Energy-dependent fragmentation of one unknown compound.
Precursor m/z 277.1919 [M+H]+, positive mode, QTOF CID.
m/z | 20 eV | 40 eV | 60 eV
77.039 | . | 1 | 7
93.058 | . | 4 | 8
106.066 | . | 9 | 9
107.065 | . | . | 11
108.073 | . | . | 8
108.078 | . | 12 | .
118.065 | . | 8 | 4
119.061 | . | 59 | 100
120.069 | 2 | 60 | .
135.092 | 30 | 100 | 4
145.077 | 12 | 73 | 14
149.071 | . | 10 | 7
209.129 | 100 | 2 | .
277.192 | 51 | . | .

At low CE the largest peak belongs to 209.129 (C11H17N2O2+); by high CE, 119.061 (C7H7N2+) is largest.
Formula	C16H24N2O2
Smiles	CCOCC(=O)Nc1ccccc1N(C)C1CCCC1
